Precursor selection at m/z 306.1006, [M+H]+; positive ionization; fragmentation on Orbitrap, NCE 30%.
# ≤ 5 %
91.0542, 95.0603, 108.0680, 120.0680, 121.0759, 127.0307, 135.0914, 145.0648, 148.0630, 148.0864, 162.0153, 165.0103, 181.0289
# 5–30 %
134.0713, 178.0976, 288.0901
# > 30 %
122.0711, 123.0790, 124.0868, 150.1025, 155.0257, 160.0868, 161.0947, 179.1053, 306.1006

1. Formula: C15H16ClN3O2
2. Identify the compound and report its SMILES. Cc1cc(CNC(=O)C(C)Oc2cccc(Cl)c2)ncn1
